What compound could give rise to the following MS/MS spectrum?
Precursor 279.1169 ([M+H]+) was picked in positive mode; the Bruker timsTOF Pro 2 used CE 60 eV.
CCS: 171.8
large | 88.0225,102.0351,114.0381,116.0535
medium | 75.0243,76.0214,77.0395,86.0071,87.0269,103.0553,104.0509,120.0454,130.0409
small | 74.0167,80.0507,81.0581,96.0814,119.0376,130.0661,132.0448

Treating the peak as [M+H]+ leaves a neutral of 279.1169 - 1.0073 = 278.1096 Da.
How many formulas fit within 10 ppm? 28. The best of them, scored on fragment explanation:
C11H19FN2O3S -1.5 ppm, 88%
C14H18N2O2S +2.6 ppm, 100%
C7H15FN8OS +8.2 ppm, 96%
With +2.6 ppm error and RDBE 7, C14H18N2O2S fits the fragments better than the alternatives.
Peak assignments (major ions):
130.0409 C9H6O+, loss of C5H13N2OS
116.0535 C5H10NS+, loss of C9H9NO2
114.0381 C5H8NS+, loss of C9H11NO2
104.0509 C7H6N+, loss of C7H13NO2S
102.0351 C7H4N+, loss of C7H15NO2S
88.0225 C3H6NS+, loss of C11H13NO2
77.0395 C6H5+, loss of C8H14N2O2S; phenyl
It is 4-[2-hydroxy-3-(thiomorpholin-4-yl)propoxy]benzonitrile, C14H18N2O2S; SMILES string N#Cc1ccc(OCC(O)CN2CCSCC2)cc1.
